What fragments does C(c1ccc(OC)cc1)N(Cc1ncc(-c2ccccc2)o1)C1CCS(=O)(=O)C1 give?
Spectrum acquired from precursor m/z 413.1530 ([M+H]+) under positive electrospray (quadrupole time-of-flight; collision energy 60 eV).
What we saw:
Weak, up to 5%: 78.0460 [C6H6+]
Medium, 5 to 30%: 77.0391 [C6H5+], 91.0550 [C7H7+]
Strong, over 30%: 121.0654 [C8H9O+]
CCS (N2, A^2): 189.6
